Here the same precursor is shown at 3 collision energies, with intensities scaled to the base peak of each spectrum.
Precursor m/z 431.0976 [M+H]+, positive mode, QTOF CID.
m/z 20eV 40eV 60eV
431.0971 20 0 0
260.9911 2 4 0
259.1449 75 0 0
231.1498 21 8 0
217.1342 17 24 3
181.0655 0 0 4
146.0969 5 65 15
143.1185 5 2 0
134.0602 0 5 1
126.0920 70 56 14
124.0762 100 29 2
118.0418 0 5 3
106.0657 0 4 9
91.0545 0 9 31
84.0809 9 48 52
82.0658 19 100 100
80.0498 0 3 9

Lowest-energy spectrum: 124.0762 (C7H10NO+) on top. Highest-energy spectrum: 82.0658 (C5H8N+) on top.
{"fragments": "259.1449 C15H19N2O2+; 231.1498 C14H19N2O+; 217.1342 C13H17N2O+; 146.0969 C10H12N+; 126.0920 C7H12NO+; 124.0762 C7H10NO+; 91.0545 C7H7+; 84.0809 C5H10N+", "formula": "C21H23BrN2O3", "smiles": "c1ccc(C(Oc2ccccc2Br)C(=O)NC2CCN(C(C)=O)CC2)cc1", "name": "N-(1-acetylpiperidin-4-yl)-2-(2-bromophenoxy)-2-phenylacetamide"}
